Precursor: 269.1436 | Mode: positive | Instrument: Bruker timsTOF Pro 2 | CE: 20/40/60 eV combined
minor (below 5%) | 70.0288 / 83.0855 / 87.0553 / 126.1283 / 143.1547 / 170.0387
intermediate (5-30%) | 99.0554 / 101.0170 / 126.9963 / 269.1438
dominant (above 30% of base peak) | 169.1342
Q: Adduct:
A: [M+H]+
Q: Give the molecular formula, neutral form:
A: C12H20N4OS
Q: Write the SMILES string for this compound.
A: CC1CCCCN1CCNC(=O)Nc1nccs1
